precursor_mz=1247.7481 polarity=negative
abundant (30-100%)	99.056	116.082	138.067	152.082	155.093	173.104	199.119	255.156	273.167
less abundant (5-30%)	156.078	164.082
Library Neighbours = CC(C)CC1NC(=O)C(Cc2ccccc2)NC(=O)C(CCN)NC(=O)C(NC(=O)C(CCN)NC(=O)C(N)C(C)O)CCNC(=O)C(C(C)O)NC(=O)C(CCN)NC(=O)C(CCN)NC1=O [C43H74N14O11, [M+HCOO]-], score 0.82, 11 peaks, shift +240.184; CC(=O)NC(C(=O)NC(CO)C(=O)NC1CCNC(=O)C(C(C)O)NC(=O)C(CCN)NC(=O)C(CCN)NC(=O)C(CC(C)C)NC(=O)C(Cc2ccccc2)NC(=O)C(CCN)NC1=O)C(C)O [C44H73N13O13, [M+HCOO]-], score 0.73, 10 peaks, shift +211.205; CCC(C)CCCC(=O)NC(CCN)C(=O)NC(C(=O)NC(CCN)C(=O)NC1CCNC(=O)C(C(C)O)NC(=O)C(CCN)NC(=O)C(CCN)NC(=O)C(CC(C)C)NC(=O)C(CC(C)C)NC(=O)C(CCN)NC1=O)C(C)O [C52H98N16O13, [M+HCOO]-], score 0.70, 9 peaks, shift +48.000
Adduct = [M+HCOO]-
Neutral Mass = 1202.7499
Formula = C56H98N16O13
Class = Organic Polymers > Polypeptides
Smiles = CCC(C)CCCCC(=O)NC(CCN)C(=O)NC(C(=O)NC(CCN)C(=O)NC1CCNC(=O)C(C(C)O)NC(=O)C(CCN)NC(=O)C(CCN)NC(=O)C(CC(C)C)NC(=O)C(Cc2ccccc2)NC(=O)C(CCN)NC1=O)C(C)O
Name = Aerosporin
Reported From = Paenibacillus polymyxa
Instrument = Orbitrap ID-X
Collision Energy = merged NCE 15/20/60
